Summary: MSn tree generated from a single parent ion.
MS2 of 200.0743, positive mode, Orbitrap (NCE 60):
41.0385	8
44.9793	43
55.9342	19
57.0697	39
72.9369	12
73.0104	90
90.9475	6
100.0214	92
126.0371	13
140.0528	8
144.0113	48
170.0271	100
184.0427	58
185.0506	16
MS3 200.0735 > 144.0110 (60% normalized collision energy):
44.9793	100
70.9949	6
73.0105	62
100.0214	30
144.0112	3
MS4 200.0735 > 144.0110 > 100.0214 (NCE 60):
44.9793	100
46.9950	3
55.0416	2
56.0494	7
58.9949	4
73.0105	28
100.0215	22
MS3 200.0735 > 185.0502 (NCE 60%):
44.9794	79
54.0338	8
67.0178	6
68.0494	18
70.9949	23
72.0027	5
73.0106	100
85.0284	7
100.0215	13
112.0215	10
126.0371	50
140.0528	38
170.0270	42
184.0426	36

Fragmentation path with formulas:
C9H14NO2S+ -(C4H8)-> C5H6NO2S+ -(CO2)-> C4H6NS+
C9H14NO2S+ -(CH3)-> C8H11NO2S+
1. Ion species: [M+H]+
2. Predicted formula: C9H13NO2S
3. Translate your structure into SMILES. Cc1nc(C(C)(C)C)sc1C(=O)O
